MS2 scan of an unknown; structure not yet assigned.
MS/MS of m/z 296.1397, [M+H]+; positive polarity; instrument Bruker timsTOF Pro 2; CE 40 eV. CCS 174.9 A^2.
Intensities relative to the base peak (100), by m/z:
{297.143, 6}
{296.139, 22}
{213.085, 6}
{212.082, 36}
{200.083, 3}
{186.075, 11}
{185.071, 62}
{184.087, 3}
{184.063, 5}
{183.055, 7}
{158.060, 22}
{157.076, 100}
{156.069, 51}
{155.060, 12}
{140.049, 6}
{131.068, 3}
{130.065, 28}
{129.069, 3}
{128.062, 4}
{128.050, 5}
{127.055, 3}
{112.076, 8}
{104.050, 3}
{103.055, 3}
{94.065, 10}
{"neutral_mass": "295.1321", "precursor_ion": "C17H18N3O2+", "formula": "C17H17N3O2", "rdbe": "11", "smiles": "O=C(c1cnnc(-c2ccccc2)c1)N1CC(O)C2(CC2)C1"}
